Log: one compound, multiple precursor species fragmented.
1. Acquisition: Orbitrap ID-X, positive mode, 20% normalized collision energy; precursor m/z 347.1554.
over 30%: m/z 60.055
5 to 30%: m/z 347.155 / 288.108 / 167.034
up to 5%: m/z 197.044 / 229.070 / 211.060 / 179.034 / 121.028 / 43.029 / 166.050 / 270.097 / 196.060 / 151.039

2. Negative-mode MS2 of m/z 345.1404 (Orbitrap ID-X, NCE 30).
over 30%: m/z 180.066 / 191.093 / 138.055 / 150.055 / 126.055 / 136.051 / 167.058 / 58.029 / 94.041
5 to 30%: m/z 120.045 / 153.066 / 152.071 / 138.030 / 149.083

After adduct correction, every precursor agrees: 346.1481 from 347.1554 as [M+H]+, 346.1477 from 345.1404 as [M-H]-.
1. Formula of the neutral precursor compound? C13H22N4O7
2. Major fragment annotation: from the [M+H]+ precursor, 288.108 C12H18NO7+; 229.070 C10H13O6+; 197.044 C9H9O5+; 167.034 C8H7O4+; 60.055 CH6N3+
3. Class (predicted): Organic acids and derivatives > Carboxylic acids and derivatives > Carboxylic acid derivatives
4. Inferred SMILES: COC(C(O)CO)C1OC(C(=O)O)=CC(N=C(N)N)C1NC(C)=O
5. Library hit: Laninamivir
